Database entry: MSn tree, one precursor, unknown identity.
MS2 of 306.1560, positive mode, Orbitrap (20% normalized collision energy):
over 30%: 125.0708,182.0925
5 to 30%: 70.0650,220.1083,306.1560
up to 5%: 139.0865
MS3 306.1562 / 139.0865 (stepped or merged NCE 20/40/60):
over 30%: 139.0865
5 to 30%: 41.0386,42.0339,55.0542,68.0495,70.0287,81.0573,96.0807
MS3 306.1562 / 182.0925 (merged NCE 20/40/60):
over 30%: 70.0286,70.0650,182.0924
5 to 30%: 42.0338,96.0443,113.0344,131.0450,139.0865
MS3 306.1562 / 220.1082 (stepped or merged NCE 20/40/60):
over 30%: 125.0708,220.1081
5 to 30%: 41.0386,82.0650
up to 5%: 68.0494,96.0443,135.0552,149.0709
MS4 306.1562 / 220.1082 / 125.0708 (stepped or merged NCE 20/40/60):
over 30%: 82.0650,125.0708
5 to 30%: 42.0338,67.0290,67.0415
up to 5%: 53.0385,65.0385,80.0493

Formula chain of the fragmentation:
C14H20N5O3+, minus C7H9N3O2 gives C7H11N2O+
C14H20N5O3+, minus C6H8N2O gives C8H12N3O2+
C14H20N5O3+, minus C3H6N2O gives C11H14N3O2+, minus C5H5NO gives C6H9N2O+
{"adduct": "[M+H]+", "formula": "C14H19N5O3", "smiles": "Cc1cc(C)nc(OC2CCN(C(=O)N3CCNC3=O)C2)n1"}
